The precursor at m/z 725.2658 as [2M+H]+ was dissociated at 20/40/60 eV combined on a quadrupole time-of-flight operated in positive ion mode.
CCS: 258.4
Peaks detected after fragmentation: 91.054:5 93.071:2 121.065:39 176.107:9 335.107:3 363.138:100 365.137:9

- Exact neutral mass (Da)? 362.1300
- Elemental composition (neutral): C18H22N2O4S
- Do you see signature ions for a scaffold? 91.054 = benzyl/tropylium
- What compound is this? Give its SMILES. CCOc1ccc(S(=O)(=O)N(Cc2ccccc2OC)C2CC2)cn1
